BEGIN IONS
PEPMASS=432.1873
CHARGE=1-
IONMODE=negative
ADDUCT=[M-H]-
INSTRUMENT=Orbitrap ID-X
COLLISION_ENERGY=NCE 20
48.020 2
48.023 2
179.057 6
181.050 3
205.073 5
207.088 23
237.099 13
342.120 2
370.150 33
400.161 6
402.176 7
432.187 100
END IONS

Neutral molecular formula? C20H27N5O6. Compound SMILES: COCCn1c(NC(CO)c2ccc(OC)c(OC)c2)nc2c1c(=O)n(C)c(=O)n2C. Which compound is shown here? Sdz mks 492.
